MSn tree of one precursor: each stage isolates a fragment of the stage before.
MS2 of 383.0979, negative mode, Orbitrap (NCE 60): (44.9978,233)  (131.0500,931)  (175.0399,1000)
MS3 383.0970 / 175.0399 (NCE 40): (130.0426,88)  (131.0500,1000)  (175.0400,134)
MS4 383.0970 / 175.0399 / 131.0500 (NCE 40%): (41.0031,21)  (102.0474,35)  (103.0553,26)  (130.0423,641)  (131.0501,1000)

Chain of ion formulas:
C17H19O10-, minus C7H12O7 gives C10H7O3-, minus CO2 gives C9H7O-
- Identify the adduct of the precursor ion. [M+HCOO]-
- Which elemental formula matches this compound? C16H18O8
- Is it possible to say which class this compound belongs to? Coumarins and derivatives / Coumarin glycosides
- What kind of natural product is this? Shikimates and Phenylpropanoids / Coumarins
- Proposed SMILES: Cc1cccc2oc(=O)cc(OC3OC(CO)C(O)C(O)C3O)c12
- Identify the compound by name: Gerberinside
